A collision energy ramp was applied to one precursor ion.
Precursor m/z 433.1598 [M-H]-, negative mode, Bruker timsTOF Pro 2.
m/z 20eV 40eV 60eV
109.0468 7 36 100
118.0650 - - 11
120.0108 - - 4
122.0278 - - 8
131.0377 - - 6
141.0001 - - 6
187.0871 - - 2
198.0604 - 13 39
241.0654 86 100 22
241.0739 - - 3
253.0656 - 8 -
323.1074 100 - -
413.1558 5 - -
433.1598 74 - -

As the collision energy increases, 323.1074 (C15H19N2O4S-) gives way to 109.0468 (C7H6F-) as the dominant ion.
{"fragments": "323.1074 C15H19N2O4S-, 241.0654 C10H13N2O3S-, 118.0650 C8H8N-, 109.0468 C7H6F-", "formula": "C22H27FN2O4S", "smiles": "CC(C)NS(=O)(=O)c1cccc(C(=O)N2CCC(O)(Cc3ccccc3F)CC2)c1"}
